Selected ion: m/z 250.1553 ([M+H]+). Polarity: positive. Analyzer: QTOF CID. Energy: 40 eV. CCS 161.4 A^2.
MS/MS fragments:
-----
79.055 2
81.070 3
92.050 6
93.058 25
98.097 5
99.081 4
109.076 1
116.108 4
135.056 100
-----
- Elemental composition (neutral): C13H19N3O2
- SMILES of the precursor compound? CC1(CO)CCCN1C(=O)NCc1cccnc1
